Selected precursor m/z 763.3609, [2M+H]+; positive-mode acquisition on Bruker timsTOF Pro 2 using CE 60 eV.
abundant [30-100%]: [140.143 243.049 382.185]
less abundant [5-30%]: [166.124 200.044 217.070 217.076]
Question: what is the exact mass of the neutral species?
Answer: 381.1776
Question: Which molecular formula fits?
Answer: C18H22F3N5O
Question: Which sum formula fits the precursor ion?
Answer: C36H45F6N10O2+
Question: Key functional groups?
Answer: urea; pyridine; pyrrolidine; trifluoromethyl
Question: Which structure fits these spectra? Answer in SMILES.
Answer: n12cc(C(F)(F)F)ccc1nnc2CNC(=O)N1CCCC12CCCCC2
Question: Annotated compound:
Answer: N-{[6-(trifluoromethyl)-[1,2,4]triazolo[4,3-a]pyridin-3-yl]methyl}-1-azaspiro[4.5]decane-1-carboxamide
